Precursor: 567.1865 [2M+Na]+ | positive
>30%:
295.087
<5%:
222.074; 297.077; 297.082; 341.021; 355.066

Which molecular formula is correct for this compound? C15H16N2OS
Instrument: Bruker timsTOF Pro 2
CE: 20 eV
Collision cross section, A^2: 231.2
